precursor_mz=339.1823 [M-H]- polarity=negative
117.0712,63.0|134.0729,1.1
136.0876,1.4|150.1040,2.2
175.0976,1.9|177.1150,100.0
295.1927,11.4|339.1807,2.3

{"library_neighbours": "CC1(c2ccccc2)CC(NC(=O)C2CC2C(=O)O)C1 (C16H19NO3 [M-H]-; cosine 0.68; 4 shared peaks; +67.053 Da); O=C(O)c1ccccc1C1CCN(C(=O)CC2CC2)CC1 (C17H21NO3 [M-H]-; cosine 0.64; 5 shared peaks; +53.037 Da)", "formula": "C19H24N4O2", "precursor_ion": "C19H23N4O2-", "smiles": "O=C(O)C1(c2ccccc2)CCN(Cc2nnc3n2CCCCC3)C1", "instrument": "Bruker timsTOF Pro 2", "collision_energy": "20 eV", "ccs": "194.6"}
